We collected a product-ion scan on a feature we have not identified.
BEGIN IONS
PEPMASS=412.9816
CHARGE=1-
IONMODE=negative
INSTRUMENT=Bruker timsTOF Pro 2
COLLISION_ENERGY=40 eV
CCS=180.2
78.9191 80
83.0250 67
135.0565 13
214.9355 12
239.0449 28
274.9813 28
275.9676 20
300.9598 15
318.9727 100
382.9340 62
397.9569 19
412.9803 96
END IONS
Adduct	[M-H]-
Formula	C15H15BrN2O5S
Smiles	COc1cc(S(=O)(=O)Nc2ccccc2C(N)=O)c(OC)cc1Br
